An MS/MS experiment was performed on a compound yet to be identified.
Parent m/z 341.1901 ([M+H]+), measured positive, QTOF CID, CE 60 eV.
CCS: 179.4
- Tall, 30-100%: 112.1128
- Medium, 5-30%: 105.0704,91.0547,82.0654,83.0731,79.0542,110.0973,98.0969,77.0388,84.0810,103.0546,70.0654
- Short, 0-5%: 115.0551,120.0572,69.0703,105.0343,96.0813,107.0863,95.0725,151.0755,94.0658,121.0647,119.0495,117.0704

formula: C17H28N2O3S
name: 4-methoxy-N,2,3-trimethyl-N-[(1-methylpiperidin-4-yl)methyl]benzene-1-sulfonamide
smiles: c1(OC)ccc(S(=O)(=O)N(C)CC2CCN(C)CC2)c(C)c1C
